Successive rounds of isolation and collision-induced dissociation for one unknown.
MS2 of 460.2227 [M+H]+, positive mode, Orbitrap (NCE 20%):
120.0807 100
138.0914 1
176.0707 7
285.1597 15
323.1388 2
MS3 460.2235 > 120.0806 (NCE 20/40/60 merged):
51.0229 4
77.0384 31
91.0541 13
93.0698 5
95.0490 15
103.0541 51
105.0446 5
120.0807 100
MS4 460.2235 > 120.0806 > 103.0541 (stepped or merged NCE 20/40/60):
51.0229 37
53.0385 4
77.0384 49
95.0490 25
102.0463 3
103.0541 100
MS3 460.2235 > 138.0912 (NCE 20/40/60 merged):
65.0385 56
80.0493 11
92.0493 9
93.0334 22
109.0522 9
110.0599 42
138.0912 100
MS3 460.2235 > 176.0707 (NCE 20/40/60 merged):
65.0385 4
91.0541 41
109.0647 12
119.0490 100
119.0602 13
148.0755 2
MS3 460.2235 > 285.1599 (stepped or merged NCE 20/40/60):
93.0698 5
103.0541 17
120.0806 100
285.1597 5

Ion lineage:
C27H30N3O4+ -(C19H20N2O4)-> C8H10N+ -(H3N)-> C8H7+
C27H30N3O4+ -(C19H18N2O3)-> C8H12NO+
C27H30N3O4+ -(C17H20N2O2)-> C10H10NO2+
C27H30N3O4+ -(C10H9NO2)-> C17H21N2O2+
Neutral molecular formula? C27H29N3O4. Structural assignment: CCOc1ccc(NC(=O)C(Cc2ccccc2)NC(=O)CNC(=O)c2ccc(C)cc2)cc1.
